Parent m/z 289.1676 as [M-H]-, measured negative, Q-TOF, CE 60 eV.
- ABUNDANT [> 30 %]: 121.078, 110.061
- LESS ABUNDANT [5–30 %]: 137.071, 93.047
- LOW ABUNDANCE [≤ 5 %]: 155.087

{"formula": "C15H22N4O2", "smiles": "CC1CC(=O)NC(C(=O)NCc2[nH]nc3c2CCCC3)C1"}
